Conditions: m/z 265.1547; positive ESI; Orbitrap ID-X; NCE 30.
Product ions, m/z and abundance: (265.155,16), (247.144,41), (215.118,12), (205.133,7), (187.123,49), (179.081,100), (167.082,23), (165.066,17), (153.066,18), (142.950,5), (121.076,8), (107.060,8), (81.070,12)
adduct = [M+H]+
neutral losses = H2O (water) to 247.144
formula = C14H20N2O3
smiles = COC(=O)c1cccc(N(C)CC2CCCC2O)n1
